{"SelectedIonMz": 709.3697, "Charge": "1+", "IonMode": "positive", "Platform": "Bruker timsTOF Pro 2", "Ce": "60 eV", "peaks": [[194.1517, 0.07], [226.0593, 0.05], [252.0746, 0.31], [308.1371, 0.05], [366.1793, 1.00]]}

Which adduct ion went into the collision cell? [2M+Na]+. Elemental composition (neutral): C19H25N3O3. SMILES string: COC1CC(N(C)C(=O)c2n[nH]c3ccccc3c2=O)C1(CC)CC.
